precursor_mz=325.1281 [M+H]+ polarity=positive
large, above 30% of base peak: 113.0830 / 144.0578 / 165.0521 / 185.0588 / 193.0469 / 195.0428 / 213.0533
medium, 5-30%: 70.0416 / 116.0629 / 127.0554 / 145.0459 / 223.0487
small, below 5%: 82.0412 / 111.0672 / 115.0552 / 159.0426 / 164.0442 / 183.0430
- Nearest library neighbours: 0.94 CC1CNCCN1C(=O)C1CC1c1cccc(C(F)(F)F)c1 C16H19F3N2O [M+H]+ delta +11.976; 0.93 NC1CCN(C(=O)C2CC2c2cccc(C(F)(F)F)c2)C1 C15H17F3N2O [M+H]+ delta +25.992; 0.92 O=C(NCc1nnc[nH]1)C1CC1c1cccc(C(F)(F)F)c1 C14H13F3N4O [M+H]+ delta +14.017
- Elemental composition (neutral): C15H15F3N4O
- Molecular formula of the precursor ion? C15H16F3N4O+
- double_bond_equivalents: 9
- Candidate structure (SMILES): CN(Cc1nnc[nH]1)C(=O)C1CC1c1cccc(C(F)(F)F)c1
- Instrument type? Bruker timsTOF Pro 2
- Energy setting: 40 eV
- Collision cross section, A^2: 179.6
